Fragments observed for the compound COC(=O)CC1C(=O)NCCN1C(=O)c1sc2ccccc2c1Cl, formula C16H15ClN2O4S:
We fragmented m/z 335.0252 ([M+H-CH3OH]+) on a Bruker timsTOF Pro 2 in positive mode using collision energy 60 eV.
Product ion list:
<m_z>123.000 132.003 166.972 170.962 194.967</m_z>
<y>445 261 1000 23 690</y>
Ion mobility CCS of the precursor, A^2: 170.8
